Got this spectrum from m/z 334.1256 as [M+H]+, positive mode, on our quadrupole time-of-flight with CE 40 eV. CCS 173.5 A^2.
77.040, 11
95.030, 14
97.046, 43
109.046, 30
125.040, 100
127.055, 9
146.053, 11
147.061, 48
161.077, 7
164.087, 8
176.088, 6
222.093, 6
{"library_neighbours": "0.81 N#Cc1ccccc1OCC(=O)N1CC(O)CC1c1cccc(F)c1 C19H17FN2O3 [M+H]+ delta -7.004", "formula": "C18H17F2NO3", "precursor_ion": "C18H18F2NO3+", "smiles": "O=C(COc1ccccc1F)N1CC(O)CC1c1ccc(F)cc1"}
